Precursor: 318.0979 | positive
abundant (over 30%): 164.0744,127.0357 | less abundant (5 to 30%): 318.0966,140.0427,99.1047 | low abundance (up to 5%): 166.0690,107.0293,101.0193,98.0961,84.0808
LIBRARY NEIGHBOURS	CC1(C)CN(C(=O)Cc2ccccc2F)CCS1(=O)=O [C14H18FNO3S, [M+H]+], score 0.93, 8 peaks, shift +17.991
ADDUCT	[M+H]+
NEUTRAL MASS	317.0897
CANDIDATE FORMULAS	C9H21ClN3O5P (-0.4 ppm), C13H16FNO7 (-1.4 ppm), C17H11N5O2 (-2.1 ppm), C14H17F2NO3S (+2.8 ppm); 54 CHNOPSFCl formulas within 10 ppm
FORMULA	C14H17F2NO3S
PRECURSOR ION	C14H18F2NO3S+
FRAGMENTS	164.0744 C6H14NO2S+, 127.0357 C7H5F2+, 99.1047 C6H13N+
SMILES	CC1(C)CN(C(=O)Cc2cc(F)ccc2F)CCS1(=O)=O
NAME	4-[2-(2,5-difluorophenyl)acetyl]-2,2-dimethyl-1lambda6-thiomorpholine-1,1-dione
INSTRUMENT	Bruker timsTOF Pro 2
COLLISION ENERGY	20/40/60 eV combined
CCS	166.4
